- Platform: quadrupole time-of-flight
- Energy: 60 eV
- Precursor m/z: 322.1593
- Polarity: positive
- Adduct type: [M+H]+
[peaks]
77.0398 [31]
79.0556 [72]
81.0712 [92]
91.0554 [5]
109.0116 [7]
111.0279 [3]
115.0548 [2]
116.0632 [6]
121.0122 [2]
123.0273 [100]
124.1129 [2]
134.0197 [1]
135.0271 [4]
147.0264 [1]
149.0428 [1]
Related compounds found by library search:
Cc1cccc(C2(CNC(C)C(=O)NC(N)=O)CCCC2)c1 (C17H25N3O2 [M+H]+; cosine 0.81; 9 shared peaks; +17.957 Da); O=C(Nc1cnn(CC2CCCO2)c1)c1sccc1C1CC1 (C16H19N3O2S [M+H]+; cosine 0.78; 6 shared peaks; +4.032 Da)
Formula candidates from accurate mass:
C9H23N9S2 (+0.7 ppm), C16H23N3O2S (+2.9 ppm), C11H24ClN7S (+5.5 ppm), C11H21F2N7S (-8.4 ppm), C15H22F3NO3 (-9.8 ppm); 34 CHNOPSFCl formulas within 10 ppm
Proposed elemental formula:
C16H23N3O2S
Any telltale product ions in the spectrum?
77.0398 = phenyl
Any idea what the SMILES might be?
CC(NCC1(Sc2ccccc2)CCCC1)C(=O)NC(N)=O
